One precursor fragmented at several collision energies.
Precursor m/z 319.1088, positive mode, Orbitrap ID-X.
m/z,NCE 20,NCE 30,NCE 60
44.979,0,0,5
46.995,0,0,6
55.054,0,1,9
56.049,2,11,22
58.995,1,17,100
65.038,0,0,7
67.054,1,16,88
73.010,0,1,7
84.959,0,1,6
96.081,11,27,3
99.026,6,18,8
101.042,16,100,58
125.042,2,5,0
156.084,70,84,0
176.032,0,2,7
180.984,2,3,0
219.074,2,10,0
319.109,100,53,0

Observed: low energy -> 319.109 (C14H18F3N2OS+) base peak; high energy -> 58.995 (C2H3S+) base peak.
Adduct	[M+H]+
Fragments	156.084 C8H14NS+; 101.042 C5H9S+; 99.026 C5H7S+; 96.081 C6H10N+; 67.054 C5H7+; 58.995 C2H3S+; 56.049 C3H6N+
Formula	C14H17F3N2OS
Smiles	n1ccc(OC2CN(C3CCSCC3)C2)cc1C(F)(F)F
